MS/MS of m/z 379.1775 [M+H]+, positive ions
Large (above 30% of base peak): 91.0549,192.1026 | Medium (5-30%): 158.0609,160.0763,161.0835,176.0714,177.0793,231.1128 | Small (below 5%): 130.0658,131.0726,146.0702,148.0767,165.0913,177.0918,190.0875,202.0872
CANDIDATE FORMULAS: C11H29ClFN6O3P (-2.4 ppm), C21H22N4O3 (+2.7 ppm), C9H22F4N10S (+4.4 ppm); 85 CHNOPSFCl formulas within 10 ppm
FORMULA: C21H22N4O3
DIAGNOSTIC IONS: 91.0549 = benzyl/tropylium
SMILES: COc1cc2c(cc1OC)CN(C(=O)c1cn(Cc3ccccc3)nn1)CC2
INSTRUMENT: Bruker timsTOF Pro 2
COLLISION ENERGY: 40 eV
CCS: 197.0
